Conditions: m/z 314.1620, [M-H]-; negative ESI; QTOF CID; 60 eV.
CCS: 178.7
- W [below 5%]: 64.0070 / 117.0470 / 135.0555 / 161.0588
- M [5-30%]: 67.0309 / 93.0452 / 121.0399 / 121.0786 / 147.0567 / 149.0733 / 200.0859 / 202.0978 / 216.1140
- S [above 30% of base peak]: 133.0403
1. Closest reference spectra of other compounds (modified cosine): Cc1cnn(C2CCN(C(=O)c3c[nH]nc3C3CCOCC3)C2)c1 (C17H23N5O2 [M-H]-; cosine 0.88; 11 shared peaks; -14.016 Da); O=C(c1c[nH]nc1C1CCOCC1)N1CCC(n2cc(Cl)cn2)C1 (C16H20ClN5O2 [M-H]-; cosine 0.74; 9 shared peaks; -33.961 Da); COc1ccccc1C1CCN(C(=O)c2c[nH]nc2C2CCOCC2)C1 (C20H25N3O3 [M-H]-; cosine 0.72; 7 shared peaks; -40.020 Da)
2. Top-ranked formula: C16H21N5O2
3. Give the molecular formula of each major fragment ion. 147.0567 C8H7N2O-; 133.0403 C7H5N2O-; 121.0786 C7H9N2-; 121.0399 C6H5N2O-; 67.0309 C3H3N2-
4. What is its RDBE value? 9
5. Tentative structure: O=C(c1c[nH]nc1C1CCOCC1)N1CCC(n2cccn2)C1
